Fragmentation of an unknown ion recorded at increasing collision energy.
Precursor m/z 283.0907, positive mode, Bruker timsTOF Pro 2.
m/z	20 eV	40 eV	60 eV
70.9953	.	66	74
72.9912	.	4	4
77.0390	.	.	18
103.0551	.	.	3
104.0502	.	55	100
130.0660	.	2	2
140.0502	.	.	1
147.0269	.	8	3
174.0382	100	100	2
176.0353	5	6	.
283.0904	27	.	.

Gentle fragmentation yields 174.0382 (C10H8NS+) as the main ion, while stronger fragmentation makes 104.0502 (C7H6N+) the main ion.
Question: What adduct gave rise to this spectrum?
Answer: [M+H]+
Question: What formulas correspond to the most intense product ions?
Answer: 174.0382 C10H8NS+; 104.0502 C7H6N+; 77.0390 C6H5+
Question: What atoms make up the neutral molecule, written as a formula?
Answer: C16H14N2OS
Question: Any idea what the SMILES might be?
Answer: Cc1ccc(OCc2csc(-c3ccccc3)n2)nc1
